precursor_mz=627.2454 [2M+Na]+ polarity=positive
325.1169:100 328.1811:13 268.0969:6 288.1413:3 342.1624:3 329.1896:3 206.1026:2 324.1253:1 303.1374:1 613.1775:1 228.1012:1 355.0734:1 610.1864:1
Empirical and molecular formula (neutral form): C16H18N2O4
Report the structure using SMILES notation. O=C(O)CNC(=O)Cc1ccc(NC(=O)C2CC=CC2)cc1
Instrument: Bruker timsTOF Pro 2
Collision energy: 20/40/60 eV combined
